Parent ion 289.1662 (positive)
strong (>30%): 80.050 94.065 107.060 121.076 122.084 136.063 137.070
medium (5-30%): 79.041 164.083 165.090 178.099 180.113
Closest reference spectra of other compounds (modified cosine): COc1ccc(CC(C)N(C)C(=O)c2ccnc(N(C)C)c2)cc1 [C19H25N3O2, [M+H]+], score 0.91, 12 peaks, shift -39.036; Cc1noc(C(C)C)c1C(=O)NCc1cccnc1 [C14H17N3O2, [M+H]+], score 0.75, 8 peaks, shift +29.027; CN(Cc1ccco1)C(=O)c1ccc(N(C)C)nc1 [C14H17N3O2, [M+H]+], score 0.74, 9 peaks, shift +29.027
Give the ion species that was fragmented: [M+H]+
Which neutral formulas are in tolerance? C15H20N4O2 (+1.0 ppm), C10H23F3N4S (-2.2 ppm), C12H21FN4O3 (-2.9 ppm), C10H21ClN8 (+4.0 ppm); 15 CHNOPSFCl formulas within 10 ppm
MolecularFormula: C15H20N4O2
What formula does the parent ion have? C15H21N4O2+
Molecular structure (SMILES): Cc1noc(C)c1CN(C)C(=O)c1ccnc(N(C)C)c1
MS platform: Bruker timsTOF Pro 2
CE: 60 eV
CCS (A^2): 165.3
